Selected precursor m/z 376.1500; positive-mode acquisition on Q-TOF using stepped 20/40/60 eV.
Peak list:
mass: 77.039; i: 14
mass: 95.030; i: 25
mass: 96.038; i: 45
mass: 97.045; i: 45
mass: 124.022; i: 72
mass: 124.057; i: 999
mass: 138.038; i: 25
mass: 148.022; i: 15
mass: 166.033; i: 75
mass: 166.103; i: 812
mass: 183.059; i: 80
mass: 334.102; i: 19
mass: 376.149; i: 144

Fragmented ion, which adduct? [M+H]+
Formula: C19H22FN3O2S
Compound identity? 2-[(2-{2-[(4-fluorophenyl)(propan-2-yl)amino]acetamido}phenyl)sulfanyl]acetamide
Compound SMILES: CC(C)N(CC(=O)Nc1ccccc1SCC(N)=O)c1ccc(F)cc1
